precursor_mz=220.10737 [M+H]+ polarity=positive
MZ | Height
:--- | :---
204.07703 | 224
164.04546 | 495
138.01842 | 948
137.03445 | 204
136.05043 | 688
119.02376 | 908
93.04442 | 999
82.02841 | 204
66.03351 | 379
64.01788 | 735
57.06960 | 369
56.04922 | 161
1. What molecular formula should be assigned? C11H13N3O2
2. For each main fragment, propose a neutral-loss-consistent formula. 204.07703 C10H10N3O2+, 164.04546 C7H6N3O2+, 136.05043 C6H6N3O+, 57.06960 C4H9+
3. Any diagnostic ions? 57.06960 = butyl cation
4. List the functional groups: carboxylic acid; pyridine
5. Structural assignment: CC(C)(C)c1nnc2ccc(C(=O)O)cn12
6. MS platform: Orbitrap ID-X
7. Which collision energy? NCE 60
